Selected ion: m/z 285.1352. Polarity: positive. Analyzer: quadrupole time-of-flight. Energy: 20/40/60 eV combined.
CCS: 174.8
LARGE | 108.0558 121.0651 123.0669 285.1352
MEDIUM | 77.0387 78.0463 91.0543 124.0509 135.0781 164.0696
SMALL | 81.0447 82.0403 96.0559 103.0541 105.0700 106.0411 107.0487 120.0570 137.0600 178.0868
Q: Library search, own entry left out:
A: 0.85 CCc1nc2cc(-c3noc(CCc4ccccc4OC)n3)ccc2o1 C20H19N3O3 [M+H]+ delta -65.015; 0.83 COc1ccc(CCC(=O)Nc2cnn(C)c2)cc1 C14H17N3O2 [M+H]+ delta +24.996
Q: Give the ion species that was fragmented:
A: [M+H]+
Q: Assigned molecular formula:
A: C15H16N4O2
Q: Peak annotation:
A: 123.0669 C5H7N4+, 121.0651 C8H9O+, 91.0543 C7H7+, 78.0463 C6H6+, 77.0387 C6H5+
Q: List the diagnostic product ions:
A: 121.0651 = methoxybenzyl, 107.0487 = hydroxybenzyl, 91.0543 = benzyl/tropylium, 77.0387 = phenyl
Q: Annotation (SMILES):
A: COc1ccc(CCc2nc(-c3cnn(C)c3)no2)cc1
